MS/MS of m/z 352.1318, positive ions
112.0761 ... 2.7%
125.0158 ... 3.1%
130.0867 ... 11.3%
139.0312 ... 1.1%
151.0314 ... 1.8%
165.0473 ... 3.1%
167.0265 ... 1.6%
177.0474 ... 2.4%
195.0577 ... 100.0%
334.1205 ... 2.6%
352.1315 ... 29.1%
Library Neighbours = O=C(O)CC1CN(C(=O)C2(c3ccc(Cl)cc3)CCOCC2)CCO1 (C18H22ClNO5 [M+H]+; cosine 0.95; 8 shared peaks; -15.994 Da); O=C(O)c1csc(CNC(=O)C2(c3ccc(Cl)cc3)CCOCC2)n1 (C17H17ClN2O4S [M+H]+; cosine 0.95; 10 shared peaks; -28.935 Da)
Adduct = [M+H]+
Neutral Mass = 351.1237
Candidate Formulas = C18H22ClNO4 (+2.2 ppm), C16H24ClF2NOS (+2.9 ppm), C19H20F3NS (-6.6 ppm), C9H21ClF3N7S (+7.3 ppm), C12H20F2N5O3P (-7.6 ppm); 75 CHNOPSFCl formulas within 10 ppm
Formula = C18H22ClNO4
Fragments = 195.0577 C11H12ClO+; 165.0473 C10H10Cl+; 130.0867 C6H12NO2+
Diagnostic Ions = 125.0158 = chlorobenzyl
Smiles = O=C(O)C1CCCN(C(=O)C2(c3ccc(Cl)cc3)CCOCC2)C1
Instrument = Bruker timsTOF Pro 2
Collision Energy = 20 eV
Ccs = 175.9
